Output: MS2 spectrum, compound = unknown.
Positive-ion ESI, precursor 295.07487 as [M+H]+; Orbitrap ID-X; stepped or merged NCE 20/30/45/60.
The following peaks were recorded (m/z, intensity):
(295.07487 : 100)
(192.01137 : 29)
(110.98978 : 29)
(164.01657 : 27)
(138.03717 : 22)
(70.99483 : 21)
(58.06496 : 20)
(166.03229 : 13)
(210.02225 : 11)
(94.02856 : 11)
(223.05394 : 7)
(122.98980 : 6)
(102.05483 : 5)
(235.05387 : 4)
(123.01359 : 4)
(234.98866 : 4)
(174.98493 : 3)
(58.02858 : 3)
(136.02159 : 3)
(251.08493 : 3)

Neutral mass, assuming [M+H]+: 295.07487 - 1.0073 = 294.0676 Da.
Filtering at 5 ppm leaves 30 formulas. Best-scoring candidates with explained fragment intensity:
C13H14N2O4S +0.6 ppm, 98%
C11H16F2N2OS2 +1.3 ppm, 63%
C10H15FN2O5S -3.3 ppm, 60%
C8H15ClN6O2S +3.5 ppm, 73%
The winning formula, C13H14N2O4S, shows a +0.6 ppm deviation and RDBE 8.
Major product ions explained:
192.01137 C9H6NO2S+, loss of C4H9NO2
164.01657 C8H6NOS+, loss of C5H9NO3
138.03717 C7H8NS+, loss of C6H7NO4
110.98978 C5H3OS+, loss of C8H12N2O3
58.06496 C3H8N+, loss of C10H7NO4S
Everything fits Cc1sc(-c2ccco2)nc1C(=O)N(C)C(C)C(=O)O, a C13H14N2O4S molecule.
